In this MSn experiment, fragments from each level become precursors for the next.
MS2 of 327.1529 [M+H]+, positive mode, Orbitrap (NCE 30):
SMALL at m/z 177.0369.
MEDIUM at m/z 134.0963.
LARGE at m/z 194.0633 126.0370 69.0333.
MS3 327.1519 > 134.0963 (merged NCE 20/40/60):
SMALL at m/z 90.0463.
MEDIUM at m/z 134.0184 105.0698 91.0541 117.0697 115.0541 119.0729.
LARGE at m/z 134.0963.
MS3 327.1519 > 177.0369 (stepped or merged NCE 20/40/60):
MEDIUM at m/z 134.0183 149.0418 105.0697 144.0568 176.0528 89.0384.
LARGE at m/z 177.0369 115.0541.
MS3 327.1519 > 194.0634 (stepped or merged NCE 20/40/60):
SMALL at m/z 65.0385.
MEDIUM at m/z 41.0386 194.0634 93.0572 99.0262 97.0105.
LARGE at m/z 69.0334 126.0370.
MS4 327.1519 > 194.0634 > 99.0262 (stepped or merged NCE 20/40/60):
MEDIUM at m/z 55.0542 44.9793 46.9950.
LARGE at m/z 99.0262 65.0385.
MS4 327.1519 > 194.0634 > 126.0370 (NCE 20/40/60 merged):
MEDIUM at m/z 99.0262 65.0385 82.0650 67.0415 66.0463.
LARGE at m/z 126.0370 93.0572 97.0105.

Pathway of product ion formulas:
C19H23N2OS+ -(C10H11NOS)-> C9H12N+
C19H23N2OS+ -(C9H14N2)-> C10H9OS+
C19H23N2OS+ -(C9H11N)-> C10H12NOS+ -(C5H5NO)-> C5H7S+
C19H23N2OS+ -(C9H11N)-> C10H12NOS+ -(C4H4O)-> C6H8NS+
Q: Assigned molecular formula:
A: C19H22N2OS
Q: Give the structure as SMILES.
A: O=C(NCC(c1ccsc1)N1CCc2ccccc2C1)C1CC1
